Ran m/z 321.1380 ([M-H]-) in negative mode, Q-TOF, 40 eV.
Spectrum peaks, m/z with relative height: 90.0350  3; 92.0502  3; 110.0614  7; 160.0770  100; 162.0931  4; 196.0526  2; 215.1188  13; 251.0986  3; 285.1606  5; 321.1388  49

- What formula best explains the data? C17H23ClN2O2
- Putative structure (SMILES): CCCC(=O)Nc1ccc(Cl)c(C(=O)NC2CCCCC2)c1
